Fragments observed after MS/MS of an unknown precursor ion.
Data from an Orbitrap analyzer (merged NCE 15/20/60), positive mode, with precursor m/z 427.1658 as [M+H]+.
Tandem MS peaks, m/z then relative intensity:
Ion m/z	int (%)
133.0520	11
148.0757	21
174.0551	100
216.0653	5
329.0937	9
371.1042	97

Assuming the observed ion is [M+H]+, M is 427.1658 - 1.0073 = 426.1585 Da.
94 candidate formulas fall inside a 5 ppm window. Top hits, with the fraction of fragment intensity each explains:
C19H22N8O2S -0.3 ppm, 100%
C20H28Cl2N4O2 -1.0 ppm, 100%
C23H23FN2O5 -1.4 ppm, 100%
C19H22N8O2S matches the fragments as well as C23H23FN2O5; still, the formula is C23H23FN2O5 (-1.4 ppm, RDBE 13).
Fragment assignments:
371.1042 C19H16FN2O5+, loss of butene (C4H8)
329.0937 C17H14FN2O4+, loss of C6H10O
216.0653 C12H10NO3+, loss of C11H14FNO2
174.0551 C10H8NO2+, loss of C13H16FNO3
148.0757 C9H10NO+, loss of C14H14FNO4
Substructures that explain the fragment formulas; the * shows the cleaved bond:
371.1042 *OC(=O)c1ccc(F)c(NC(=O)c2cn(C(C)=O)c3ccc(OC)cc23)c1
329.0937 *OC(=O)c1ccc(F)c(NC(=O)c2cn(*)c3ccc(OC)cc23)c1
216.0653 *C(=O)c1cn(C(C)=O)c2ccc(OC)cc12
148.0757 *c1cn(*)c2ccc(OC)cc12
Output: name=CBP/p300-IN-1; formula=C23H23FN2O5; smiles=COc1ccc2c(c1)c(C(=O)Nc1cc(C(=O)OC(C)(C)C)ccc1F)cn2C(C)=O
